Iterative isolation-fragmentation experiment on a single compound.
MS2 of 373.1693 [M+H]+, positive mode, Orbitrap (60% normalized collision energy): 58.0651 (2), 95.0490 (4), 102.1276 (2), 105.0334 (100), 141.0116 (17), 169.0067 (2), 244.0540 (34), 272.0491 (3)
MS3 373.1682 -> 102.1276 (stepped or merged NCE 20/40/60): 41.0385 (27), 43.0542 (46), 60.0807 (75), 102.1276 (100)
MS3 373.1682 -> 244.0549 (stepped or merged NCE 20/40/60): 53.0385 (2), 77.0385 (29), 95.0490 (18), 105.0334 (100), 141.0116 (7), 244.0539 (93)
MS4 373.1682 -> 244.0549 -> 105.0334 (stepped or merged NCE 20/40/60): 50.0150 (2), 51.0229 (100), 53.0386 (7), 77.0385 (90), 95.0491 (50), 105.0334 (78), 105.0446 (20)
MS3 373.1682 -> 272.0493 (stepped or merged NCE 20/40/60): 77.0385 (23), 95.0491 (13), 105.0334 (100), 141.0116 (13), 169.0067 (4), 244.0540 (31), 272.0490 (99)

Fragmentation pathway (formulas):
C19H25N4O2S+ -(C13H9N3O2S)-> C6H16N+
C19H25N4O2S+ -(C7H15NO)-> C12H10N3OS+ -(C5H5N3S)-> C7H5O+
C19H25N4O2S+ -(C6H15N)-> C13H10N3O2S+
- Neutral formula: C19H24N4O2S
- SMILES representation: CC(C)N(C(=O)CSc1ccc(NC(=O)c2ccccc2)nn1)C(C)C
